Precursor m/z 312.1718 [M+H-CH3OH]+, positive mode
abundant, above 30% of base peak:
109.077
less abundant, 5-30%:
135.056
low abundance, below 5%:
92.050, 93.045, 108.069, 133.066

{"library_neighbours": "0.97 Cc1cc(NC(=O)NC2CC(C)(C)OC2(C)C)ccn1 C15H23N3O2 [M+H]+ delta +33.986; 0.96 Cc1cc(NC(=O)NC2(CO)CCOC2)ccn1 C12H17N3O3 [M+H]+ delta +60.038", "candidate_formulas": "C12H25N9OS (+1.3 ppm), C19H25N3O3 (+3.3 ppm), C9H23F2N9O3 (+4.5 ppm), C15H29F3NO2P (+5.6 ppm); 39 CHNOPSFCl formulas within 10 ppm", "formula": "C19H25N3O3", "smiles": "CCCOc1ccc(CNC(=O)N(C)Cc2cccc(OC)c2)cn1", "instrument": "Bruker timsTOF Pro 2", "collision_energy": "40 eV", "ccs": "180.8"}
